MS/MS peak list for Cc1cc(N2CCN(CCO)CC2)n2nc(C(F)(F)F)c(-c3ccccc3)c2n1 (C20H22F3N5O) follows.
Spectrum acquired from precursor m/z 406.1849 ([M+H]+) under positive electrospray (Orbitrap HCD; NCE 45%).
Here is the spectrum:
70.065 4
88.076 7
115.086 3
224.118 6
259.098 3
319.116 100
406.185 3
